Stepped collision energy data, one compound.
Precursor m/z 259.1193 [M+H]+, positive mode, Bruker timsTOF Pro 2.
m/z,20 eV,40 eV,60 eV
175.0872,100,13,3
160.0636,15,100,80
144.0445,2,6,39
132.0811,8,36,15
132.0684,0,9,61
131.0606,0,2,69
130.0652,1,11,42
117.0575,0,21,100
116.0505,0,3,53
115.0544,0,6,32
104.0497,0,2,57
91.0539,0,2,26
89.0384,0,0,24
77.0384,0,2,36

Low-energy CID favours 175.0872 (C10H11N2O+), whereas high-energy CID favours 117.0575 (C8H7N+).
FRAGMENTS: 175.0872 C10H11N2O+; 160.0636 C9H8N2O+; 144.0445 C9H6NO+; 132.0811 C9H10N+; 132.0684 C8H8N2+; 131.0606 C8H7N2+; 130.0652 C9H8N+; 117.0575 C8H7N+
FORMULA: C13H14N4O2
SMILES: Cc1noc(CNc2cccc3c2CCNC3=O)n1
